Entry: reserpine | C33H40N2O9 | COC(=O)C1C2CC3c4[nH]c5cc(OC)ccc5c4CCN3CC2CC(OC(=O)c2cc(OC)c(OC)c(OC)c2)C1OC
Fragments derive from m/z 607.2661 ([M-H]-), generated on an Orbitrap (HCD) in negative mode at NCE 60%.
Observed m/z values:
153.0558/1.00 <C8H9O3->; 137.0245/0.58; 211.0613/0.45 <C10H11O5->; 152.0486/0.22 <C8H8O3->
